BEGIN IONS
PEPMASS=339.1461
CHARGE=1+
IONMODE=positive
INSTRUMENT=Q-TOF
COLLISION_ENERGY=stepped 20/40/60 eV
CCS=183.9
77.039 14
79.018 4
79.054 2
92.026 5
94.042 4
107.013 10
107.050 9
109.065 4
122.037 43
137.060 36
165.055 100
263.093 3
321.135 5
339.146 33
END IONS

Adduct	[M+H]+
Formula	C18H18N4O3
Neutral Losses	H2O (water) to 321.135
Diagnostic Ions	77.039 = phenyl
Smiles	COc1cc(OC)cc(C(=O)Nc2ccccc2-c2nncn2C)c1
Name	3,5-dimethoxy-N-[2-(4-methyl-4H-1,2,4-triazol-3-yl)phenyl]benzamide
